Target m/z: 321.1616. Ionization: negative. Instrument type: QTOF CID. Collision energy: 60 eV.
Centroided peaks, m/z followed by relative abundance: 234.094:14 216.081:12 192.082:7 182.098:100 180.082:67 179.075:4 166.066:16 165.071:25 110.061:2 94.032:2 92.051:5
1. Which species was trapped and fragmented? [M-H]-
2. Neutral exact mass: 322.1681
3. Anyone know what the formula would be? C20H22N2O2
4. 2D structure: CC1CC(C(=O)Nc2ccccc2Cc2ccccc2)CC(=O)N1
